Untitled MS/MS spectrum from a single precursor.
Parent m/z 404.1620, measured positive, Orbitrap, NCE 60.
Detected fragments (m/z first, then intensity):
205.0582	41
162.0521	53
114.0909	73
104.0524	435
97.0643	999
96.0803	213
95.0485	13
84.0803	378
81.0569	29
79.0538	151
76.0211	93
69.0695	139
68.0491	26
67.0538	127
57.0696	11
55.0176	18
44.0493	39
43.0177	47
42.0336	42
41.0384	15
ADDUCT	[M+H]+
FORMULA	C18H24F3N3O2S
SMILES	O=C(NCC1(N2CCSCC2)CCOCC1)Nc1cccc(C(F)(F)F)c1
